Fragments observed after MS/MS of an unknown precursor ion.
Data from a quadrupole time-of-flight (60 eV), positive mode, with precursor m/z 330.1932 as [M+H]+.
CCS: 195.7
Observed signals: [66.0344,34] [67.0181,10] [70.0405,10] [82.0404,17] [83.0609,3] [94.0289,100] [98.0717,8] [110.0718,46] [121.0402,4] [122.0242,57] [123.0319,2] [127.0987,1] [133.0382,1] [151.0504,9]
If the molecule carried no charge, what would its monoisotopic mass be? 329.1852
Write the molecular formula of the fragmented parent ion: C17H24N5O2+
Product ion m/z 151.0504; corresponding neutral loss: C10H17N3
Which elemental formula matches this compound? C17H23N5O2
What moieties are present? amide, pyridine
Which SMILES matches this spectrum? CCn1cnnc1CNC(=O)c1ccnc(OC2CCCCC2)c1
